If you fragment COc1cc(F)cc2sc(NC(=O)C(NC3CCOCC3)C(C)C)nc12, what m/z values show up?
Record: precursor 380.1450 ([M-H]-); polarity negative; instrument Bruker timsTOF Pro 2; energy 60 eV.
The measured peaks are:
(126.9653;5) | (152.9922;3) <C6H2FN2S-> | (153.9765;19) | (155.9925;5) | (156.9997;3) | (166.9853;5) <C7H2FNOS-> | (180.9878;59) <C7H2FN2OS-> | (181.9961;51) <C7H3FN2OS-> | (197.0192;18) <C8H6FN2OS-> | (208.9830;100) <C8H2FN2O2S-> | (252.0249;3) <C10H7FN3O2S->
Collision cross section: 195.0
